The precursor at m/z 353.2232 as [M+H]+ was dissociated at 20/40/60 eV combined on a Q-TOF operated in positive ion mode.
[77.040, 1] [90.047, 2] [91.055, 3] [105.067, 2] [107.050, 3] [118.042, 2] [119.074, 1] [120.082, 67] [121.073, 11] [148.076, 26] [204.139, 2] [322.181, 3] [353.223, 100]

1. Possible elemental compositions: C22H28N2O2 (+2.4 ppm), C12H29FN8OS (-2.8 ppm), C16H30F2N2O4 (-4.1 ppm), C11H28N8O5 (-6.7 ppm), C15H33N2O5P (+9.1 ppm); 30 CHNOPSFCl formulas within 10 ppm
2. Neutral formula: C22H28N2O2
3. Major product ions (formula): 148.076 C9H10NO+; 120.082 C8H10N+
4. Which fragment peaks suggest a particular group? 107.050 = hydroxybenzyl, 91.055 = benzyl/tropylium
5. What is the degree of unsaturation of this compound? 10
6. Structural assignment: CNC(=O)c1ccc(CN2CCCC(Cc3ccc(OC)cc3)C2)cc1
